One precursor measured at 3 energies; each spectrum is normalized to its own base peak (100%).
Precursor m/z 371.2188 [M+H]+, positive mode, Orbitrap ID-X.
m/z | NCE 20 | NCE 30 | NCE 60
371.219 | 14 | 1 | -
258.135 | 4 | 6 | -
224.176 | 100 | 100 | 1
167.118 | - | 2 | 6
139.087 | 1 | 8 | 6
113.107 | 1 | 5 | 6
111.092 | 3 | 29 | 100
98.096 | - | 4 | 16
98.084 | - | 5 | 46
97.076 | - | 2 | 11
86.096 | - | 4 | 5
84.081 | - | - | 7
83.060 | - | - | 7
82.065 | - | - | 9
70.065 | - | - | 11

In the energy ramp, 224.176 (C12H22N3O+) starts as the base peak and 111.092 (C6H11N2+) ends as it.
1. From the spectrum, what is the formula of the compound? C19H26N6O2
2. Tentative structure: O=C(CN1CCN(Cc2nc(-c3ccccn3)no2)CC1)N1CCCCC1
